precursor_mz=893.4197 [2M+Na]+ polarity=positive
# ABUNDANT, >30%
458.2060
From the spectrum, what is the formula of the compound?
C25H29N3O4
Double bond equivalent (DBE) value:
13
Which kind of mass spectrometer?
Bruker timsTOF Pro 2
Which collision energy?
stepped 20/40/60 eV
CCS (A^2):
290.6
